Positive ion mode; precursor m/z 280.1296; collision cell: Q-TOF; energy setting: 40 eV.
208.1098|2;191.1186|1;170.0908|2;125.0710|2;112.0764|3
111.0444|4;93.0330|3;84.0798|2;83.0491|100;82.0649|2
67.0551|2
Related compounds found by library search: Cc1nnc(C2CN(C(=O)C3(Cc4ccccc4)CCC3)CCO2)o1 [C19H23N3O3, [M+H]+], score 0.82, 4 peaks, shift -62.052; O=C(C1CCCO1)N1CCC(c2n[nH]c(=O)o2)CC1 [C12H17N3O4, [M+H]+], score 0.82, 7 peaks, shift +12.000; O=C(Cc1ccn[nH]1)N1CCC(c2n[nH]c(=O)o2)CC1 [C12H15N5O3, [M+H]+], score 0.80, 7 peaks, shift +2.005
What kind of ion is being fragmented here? [M+H]+
Formula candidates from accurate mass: C13H23ClFNS (-0.2 ppm), C13H17N3O4 (+1.5 ppm), C11H22NO5P (-4.4 ppm), C12H22ClNO4 (-5.1 ppm), C14H18FN3S (+6.4 ppm); 17 CHNOPSFCl formulas within 10 ppm
Q: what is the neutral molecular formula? C13H17N3O4
What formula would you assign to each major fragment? 112.0764 C6H10NO+, 111.0444 C6H7O2+, 83.0491 C5H7O+
Loss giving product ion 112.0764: C7H8N2O3
Tentative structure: O=C(N1CCC(c2n[nH]c(=O)o2)CC1)C12CC(CO1)C2
